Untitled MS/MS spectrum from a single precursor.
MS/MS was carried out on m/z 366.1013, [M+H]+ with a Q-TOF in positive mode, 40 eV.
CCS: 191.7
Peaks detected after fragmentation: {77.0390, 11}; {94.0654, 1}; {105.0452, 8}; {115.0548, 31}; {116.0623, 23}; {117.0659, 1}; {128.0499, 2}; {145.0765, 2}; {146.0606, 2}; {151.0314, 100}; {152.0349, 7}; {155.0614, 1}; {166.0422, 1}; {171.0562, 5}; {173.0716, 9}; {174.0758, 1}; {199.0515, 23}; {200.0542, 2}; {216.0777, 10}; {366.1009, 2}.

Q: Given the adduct [M+H]+, what is the neutral mass? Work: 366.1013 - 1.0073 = 365.0940 Da.
Taking C20H16ClN3O2 from the 115 candidates at 10 ppm (+2.5 ppm error, RDBE 14).
Taking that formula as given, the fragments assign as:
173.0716 C10H9N2O+, loss of C10H8ClNO
171.0562 C10H7N2O+, loss of C10H10ClNO
151.0314 C9H8Cl+, loss of C11H9N3O2
116.0623 C9H8+, loss of C11H9ClN3O2
115.0548 C9H7+, loss of C11H10ClN3O2
77.0390 C6H5+, loss of C14H12ClN3O2; phenyl
Bond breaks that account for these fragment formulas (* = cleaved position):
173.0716 *c1ccc(=O)n(-c2ccccc2)n1
171.0562 *c1ccc(=O)n(-c2ccccc2)n1
151.0314 *C1CCc2c(Cl)cccc21
116.0623 *c1cccc2c1CCC2*
Correct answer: O=C(NC1CCc2c(Cl)cccc21)c1ccc(=O)n(-c2ccccc2)n1 with formula C20H16ClN3O2
